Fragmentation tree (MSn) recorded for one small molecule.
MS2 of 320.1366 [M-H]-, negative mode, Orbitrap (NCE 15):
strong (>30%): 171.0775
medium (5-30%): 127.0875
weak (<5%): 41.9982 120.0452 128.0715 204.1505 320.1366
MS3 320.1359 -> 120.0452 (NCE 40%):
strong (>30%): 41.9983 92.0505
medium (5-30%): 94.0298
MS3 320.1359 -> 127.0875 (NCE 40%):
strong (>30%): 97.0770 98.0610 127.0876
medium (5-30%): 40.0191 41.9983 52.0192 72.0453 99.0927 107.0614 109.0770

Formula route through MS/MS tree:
C14H18N5O4- -(C7H12N4O3)-> C7H6NO-
C14H18N5O4- -(C8H7N3O3)-> C6H11N2O-
formula: C14H19N5O4
smiles: C(=O)(NCCCCC(N)C(=O)O)OCc1ccccc1N=[N+]=[N-]
